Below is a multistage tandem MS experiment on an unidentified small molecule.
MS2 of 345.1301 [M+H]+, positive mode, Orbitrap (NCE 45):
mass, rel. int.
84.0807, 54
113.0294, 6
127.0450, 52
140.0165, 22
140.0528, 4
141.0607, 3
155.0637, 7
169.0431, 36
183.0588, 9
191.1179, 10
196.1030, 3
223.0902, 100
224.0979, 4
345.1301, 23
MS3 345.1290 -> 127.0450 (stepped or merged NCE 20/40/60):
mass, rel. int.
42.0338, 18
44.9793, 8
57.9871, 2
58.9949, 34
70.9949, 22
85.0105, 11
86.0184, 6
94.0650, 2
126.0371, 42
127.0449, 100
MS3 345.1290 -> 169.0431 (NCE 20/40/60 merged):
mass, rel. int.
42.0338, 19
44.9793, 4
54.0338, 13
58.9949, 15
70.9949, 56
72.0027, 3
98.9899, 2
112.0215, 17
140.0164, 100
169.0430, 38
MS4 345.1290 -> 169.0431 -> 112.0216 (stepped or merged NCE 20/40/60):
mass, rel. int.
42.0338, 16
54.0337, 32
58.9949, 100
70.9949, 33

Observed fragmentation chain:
C15H25N2O3S2+ -(C9H16NO3S)-> C6H9NS+
C15H25N2O3S2+ -(C8H16O2S)-> C7H9N2OS+ -(C2H3NO)-> C5H6NS+
1. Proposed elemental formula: C15H24N2O3S2
2. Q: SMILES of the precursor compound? Cc1nc(C)c(C(=O)N2CCC(S(=O)(=O)CC(C)C)CC2)s1
